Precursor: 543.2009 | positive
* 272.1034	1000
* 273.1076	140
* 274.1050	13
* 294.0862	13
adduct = [2M+H]+
formula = C14H13N3O3
instrument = Bruker timsTOF Pro 2
collision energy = 20 eV
ccs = 234.3
